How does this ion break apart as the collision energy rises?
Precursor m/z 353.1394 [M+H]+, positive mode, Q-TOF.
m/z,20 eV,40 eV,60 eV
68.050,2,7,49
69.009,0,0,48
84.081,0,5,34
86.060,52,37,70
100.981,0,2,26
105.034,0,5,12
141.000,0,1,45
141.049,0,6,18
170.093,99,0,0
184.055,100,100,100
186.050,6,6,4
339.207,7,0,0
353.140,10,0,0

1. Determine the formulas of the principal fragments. 184.055 C7H10N3OS+, 170.093 C7H12N3O2+, 141.049 C6H9N2S+, 86.060 C4H8NO+, 69.009 C2HN2O+, 68.050 C4H6N+
2. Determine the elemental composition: C14H20N6O3S
3. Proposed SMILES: CCCCc1nnc(NC(=O)N2CC(O)CC2c2nc(C)no2)s1
